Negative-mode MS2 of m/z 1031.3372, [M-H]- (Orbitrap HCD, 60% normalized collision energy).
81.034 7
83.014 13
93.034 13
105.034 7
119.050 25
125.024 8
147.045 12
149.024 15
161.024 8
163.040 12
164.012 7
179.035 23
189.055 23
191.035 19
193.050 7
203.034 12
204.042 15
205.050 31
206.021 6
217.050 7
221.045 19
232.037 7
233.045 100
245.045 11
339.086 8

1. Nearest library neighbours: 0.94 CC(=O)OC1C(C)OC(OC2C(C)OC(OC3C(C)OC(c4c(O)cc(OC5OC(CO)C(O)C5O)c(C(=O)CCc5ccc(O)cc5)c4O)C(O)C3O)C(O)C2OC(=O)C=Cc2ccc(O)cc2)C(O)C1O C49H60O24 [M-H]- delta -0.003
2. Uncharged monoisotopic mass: 1032.3475
3. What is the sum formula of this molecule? C49H60O24
4. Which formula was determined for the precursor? C49H59O24-
5. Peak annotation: 205.050 C11H9O4-; 204.042 C11H8O4-; 189.055 C11H9O3-; 179.035 C9H7O4-; 119.050 C8H7O-
6. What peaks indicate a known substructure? 163.040 = coumarate
7. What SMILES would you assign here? CC(=O)OC1C(OC2C(C)OC(Oc3cc(O)c(C4OCC(O)C(O)C4OC4OC(C)C(O)C(O)C4O)c(O)c3C(=O)CCc3ccc(O)cc3)C(OC(=O)C=Cc3ccc(O)cc3)C2O)OC(C)C(O)C1O
